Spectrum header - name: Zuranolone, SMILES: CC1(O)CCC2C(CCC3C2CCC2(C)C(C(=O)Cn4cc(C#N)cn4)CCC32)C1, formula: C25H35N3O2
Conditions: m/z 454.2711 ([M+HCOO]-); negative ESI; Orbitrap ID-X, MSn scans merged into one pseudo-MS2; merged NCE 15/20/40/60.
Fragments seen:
- Big peaks, >30%: 408.2640
- Mid-size peaks, 5-30%: 106.0404
- Small peaks, <5%: 65.0140 / 381.2533 / 106.0167
